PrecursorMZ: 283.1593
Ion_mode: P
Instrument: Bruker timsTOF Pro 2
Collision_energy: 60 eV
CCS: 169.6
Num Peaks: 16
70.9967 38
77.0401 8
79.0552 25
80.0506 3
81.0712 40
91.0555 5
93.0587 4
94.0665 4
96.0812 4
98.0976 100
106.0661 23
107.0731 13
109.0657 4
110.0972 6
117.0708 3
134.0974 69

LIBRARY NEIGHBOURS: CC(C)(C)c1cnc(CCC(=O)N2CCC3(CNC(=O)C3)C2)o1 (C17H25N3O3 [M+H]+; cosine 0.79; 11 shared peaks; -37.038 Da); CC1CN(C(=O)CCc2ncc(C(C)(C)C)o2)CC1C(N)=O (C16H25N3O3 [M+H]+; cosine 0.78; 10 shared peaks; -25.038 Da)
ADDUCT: [M+H]+
NEUTRAL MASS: 282.1514
CANDIDATE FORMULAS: C13H22N4OS (+2.1 ppm), C10H20F2N4O3 (+5.9 ppm), C14H23N2O2P (+8.2 ppm); 18 CHNOPSFCl formulas within 10 ppm
FORMULA: C13H22N4OS
FRAGMENTS: 134.0974 C9H12N+; 106.0661 C7H8N+; 98.0976 C6H12N+; 81.0712 C6H9+; 79.0552 C6H7+
RDBE: 5
SMILES: CCCNC(=O)C1(NCc2csnn2)CCCCC1
